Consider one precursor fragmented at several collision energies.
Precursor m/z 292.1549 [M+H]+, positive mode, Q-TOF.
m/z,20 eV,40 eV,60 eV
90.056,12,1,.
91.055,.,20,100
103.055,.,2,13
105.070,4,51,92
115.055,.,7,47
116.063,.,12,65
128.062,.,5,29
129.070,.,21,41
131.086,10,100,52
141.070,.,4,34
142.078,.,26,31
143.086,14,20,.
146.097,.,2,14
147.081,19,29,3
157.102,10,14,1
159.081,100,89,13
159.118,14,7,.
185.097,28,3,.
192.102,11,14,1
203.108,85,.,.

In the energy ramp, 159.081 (C11H11O+) starts as the base peak and 91.055 (C7H7+) ends as it.
Question: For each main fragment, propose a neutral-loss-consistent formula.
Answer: 203.108 C13H15O2+; 192.102 C11H14NO2+; 185.097 C13H13O+; 159.118 C12H15+; 159.081 C11H11O+; 157.102 C12H13+; 147.081 C10H11O+; 146.097 C10H12N+
Question: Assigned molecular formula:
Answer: C16H21NO4
Question: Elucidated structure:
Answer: c1cc(C)ccc1C1OCCCC1C(=O)N(C)CC(=O)O
